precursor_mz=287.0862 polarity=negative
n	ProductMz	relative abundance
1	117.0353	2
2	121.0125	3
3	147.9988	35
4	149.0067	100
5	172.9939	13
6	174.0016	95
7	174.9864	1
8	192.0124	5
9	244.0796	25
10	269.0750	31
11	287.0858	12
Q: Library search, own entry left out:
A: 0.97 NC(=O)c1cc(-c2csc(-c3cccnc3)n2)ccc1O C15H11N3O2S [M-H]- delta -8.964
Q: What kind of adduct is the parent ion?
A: [M-H]-
Q: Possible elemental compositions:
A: C15H16N2O2S (+0.8 ppm), C13H21O3PS (-4.9 ppm), C9H18F2N2O4S (-7.1 ppm), C10H22FO4PS (-8.9 ppm); 44 CHNOPSFCl formulas within 10 ppm
Q: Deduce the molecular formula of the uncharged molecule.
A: C15H16N2O2S
Q: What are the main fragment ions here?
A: 269.0750 C15H13N2OS-; 244.0796 C14H14NOS-; 174.0016 C9H4NOS-
Q: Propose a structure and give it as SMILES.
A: NC(=O)c1cc(-c2csc(C3CCCC3)n2)ccc1O
Q: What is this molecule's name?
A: 5-(2-cyclopentyl-1,3-thiazol-4-yl)-2-hydroxybenzamide
Q: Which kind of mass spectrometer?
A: Bruker timsTOF Pro 2
Q: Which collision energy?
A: 40 eV
Q: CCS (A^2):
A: 173.7
